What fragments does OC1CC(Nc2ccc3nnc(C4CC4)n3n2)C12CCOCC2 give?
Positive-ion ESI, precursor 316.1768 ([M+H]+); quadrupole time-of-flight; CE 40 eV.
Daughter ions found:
316.178 18 C16H22N5O2+
286.166 3 C15H20N5O+
272.151 14 C14H18N5O+
202.109 100 C10H12N5+
176.094 12 C8H10N5+
161.083 6 C8H9N4+
CCS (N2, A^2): 177.7
